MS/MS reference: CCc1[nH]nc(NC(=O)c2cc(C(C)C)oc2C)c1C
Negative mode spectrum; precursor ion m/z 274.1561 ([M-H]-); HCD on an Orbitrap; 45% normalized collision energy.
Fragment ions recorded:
strong (>30%): 124.0875 [C6H10N3-] 150.0668 [C7H8N3O-]
medium (5-30%): 123.0810 [C8H11O-] 174.0668 [C9H8N3O-] 204.1137 [C11H14N3O-] 231.1008 [C12H13N3O2-]
weak (<5%): 41.9981 [CNO-] 107.0498 [C7H7O-] 135.0434 [C6H5N3O-] 189.0904 [C10H11N3O-] 203.1059 [C11H13N3O-] 274.1556 [C15H20N3O2-]
